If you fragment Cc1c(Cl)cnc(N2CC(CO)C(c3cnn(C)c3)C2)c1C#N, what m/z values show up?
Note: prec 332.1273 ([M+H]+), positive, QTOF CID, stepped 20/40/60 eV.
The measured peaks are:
332.128	69
314.117	8
232.065	3
180.033	100
165.103	5
153.103	38
153.022	13
151.006	11
147.092	11
135.092	13
126.011	7
123.995	6
121.077	6
118.053	7
117.046	8
115.030	4
95.061	12
94.065	4
83.061	5
